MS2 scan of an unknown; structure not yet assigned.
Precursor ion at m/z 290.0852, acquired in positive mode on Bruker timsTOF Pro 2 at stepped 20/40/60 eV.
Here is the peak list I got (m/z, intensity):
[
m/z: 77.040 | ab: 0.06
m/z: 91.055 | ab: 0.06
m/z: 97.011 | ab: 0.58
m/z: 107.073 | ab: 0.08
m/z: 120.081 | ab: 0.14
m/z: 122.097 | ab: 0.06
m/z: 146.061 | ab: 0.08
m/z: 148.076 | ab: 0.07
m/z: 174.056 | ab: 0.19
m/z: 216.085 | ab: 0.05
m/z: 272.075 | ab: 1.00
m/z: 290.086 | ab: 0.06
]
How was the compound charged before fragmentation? [M+H]+
What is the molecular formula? C15H15NO3S
What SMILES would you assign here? Cc1cc(C)c(C(=O)O)cc1NC(=O)Cc1ccsc1
Library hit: 2,4-dimethyl-5-[2-(thiophen-3-yl)acetamido]benzoic acid
